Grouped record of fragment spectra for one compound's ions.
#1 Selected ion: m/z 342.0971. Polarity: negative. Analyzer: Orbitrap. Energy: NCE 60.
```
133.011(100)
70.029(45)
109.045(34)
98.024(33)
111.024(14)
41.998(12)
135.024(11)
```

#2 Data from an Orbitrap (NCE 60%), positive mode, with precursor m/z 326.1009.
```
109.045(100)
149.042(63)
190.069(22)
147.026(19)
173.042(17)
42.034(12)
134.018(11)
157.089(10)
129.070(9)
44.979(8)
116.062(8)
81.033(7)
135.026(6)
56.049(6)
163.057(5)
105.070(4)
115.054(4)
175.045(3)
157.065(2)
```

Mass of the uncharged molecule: 343.1044 from 342.0971 as [M-H]-, 343.1042 from 326.1009 as [M+H-H2O]+.
FORMULA	C19H18FNO2S
FRAGMENTS	from the [M+H-H2O]+ precursor, 190.069 C11H12NS+, 173.042 C11H9S+, 149.042 C9H9S+, 147.026 C9H7S+, 109.045 C7H6F+
NAME	N-[2-(1-benzothiophen-2-yl)-2-hydroxypropyl]-2-(4-fluorophenyl)acetamide
SMILES	CC(O)(CNC(=O)Cc1ccc(F)cc1)c1cc2ccccc2s1
